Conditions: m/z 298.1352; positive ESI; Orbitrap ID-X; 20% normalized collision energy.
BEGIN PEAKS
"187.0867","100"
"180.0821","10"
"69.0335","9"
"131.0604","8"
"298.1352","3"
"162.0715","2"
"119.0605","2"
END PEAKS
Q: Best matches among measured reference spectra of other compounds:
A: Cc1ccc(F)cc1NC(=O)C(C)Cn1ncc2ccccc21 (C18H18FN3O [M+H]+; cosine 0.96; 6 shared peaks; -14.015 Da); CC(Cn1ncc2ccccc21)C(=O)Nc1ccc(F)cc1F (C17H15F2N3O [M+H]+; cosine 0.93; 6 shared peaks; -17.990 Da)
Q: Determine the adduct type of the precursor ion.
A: [M+H]+
Q: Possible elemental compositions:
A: C17H16FN3O (+0.6 ppm), C9H17F6N3O (+1.2 ppm), C9H20FN5O3S (+2.8 ppm), C9H23N5O2S2 (-4.7 ppm), C15H21FNO2P (-4.9 ppm); 13 CHNOPSFCl formulas within 5 ppm
Q: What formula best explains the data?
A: C17H16FN3O
Q: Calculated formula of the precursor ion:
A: C17H17FN3O+
Q: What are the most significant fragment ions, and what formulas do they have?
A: 187.0867 C11H11N2O+, 180.0821 C10H11FNO+, 131.0604 C8H7N2+, 69.0335 C4H5O+
Q: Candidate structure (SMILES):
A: CC(Cn1ncc2ccccc21)C(=O)Nc1ccc(F)cc1
